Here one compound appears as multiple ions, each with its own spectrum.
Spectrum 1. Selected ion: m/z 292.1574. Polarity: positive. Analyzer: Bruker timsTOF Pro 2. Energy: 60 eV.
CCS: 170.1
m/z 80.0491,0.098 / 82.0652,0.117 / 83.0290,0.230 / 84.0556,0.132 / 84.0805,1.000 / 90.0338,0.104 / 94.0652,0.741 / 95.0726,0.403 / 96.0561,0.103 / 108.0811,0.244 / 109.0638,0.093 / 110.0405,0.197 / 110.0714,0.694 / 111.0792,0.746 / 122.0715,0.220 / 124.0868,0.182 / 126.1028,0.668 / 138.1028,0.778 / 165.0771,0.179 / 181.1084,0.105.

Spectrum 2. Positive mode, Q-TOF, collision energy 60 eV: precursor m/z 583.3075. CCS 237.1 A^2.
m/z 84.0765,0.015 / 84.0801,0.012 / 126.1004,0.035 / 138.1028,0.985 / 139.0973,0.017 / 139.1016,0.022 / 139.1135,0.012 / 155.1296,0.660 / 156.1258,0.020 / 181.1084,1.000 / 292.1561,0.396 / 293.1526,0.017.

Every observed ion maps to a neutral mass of 291.1501 from 292.1574 as [M+H]+, 291.1501 from 583.3075 as [2M+H]+.
1. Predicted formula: C14H18FN5O
2. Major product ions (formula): from the [2M+H]+ precursor, 181.1084 C8H13N4O+, 155.1296 C7H15N4+, 138.1028 C7H12N3+
3. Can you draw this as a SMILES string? CC(C)c1nnc(CNC(=O)Nc2ccccc2F)n1C
